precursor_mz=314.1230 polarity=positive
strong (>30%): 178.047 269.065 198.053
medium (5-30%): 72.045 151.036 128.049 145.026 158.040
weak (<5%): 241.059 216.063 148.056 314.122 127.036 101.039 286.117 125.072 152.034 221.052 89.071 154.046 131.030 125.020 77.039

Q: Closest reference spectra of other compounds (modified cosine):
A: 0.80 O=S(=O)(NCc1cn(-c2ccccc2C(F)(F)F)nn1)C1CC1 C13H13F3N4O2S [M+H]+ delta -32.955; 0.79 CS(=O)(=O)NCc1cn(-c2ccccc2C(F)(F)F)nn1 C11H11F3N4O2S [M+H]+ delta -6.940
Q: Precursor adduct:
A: [M+H]+
Q: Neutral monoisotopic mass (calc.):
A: 313.1150
Q: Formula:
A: C13H14F3N5O
Q: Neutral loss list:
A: C2H7N (dimethylamine or ethylamine) to 269.065
Q: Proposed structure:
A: N(C)(C)C(=O)NCc1cn(-c2ccccc2C(F)(F)F)nn1
Q: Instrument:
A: Bruker timsTOF Pro 2
Q: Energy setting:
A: stepped 20/40/60 eV
Q: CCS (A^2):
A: 166.2
